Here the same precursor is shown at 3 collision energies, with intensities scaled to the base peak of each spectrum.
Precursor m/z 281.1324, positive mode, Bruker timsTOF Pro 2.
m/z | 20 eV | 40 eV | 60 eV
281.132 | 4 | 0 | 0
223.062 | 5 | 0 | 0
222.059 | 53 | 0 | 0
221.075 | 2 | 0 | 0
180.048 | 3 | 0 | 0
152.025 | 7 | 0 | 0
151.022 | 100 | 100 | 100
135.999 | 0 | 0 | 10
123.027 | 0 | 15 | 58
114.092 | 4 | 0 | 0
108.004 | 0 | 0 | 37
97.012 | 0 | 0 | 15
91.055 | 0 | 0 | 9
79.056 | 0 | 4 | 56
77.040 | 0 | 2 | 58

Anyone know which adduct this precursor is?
[M+H]+
Major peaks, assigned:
222.059 C11H12NO2S+, 151.022 C8H7OS+, 135.999 C7H4OS+, 123.027 C7H7S+, 108.004 C6H4S+, 79.056 C6H7+, 77.040 C6H5+
Which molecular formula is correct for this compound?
C14H20N2O2S
Structure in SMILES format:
CSc1ccc(C(=O)NCCC(=O)NC(C)C)cc1
What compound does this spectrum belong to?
3-{[4-(methylsulfanyl)phenyl]formamido}-N-(propan-2-yl)propanamide
